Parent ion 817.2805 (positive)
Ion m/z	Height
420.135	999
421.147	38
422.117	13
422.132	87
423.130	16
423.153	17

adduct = [2M+Na]+
neutral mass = 397.1460
formula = C21H23N3O3S
instrument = Bruker timsTOF Pro 2
collision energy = 60 eV
ccs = 264.3
